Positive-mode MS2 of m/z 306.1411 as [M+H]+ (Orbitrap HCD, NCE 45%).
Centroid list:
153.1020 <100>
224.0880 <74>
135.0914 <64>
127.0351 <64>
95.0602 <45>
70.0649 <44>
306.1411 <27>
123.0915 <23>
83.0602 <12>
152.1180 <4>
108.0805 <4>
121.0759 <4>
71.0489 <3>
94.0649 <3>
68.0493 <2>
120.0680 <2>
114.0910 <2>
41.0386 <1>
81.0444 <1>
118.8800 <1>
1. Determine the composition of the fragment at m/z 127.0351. C7H5F2+
2. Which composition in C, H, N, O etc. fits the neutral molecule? C16H17F2N3O
3. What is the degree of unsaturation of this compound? 9
4. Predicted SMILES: N1(C(=O)Cc2ccc(F)cc2F)CC(Cn2cc(C)cn2)C1
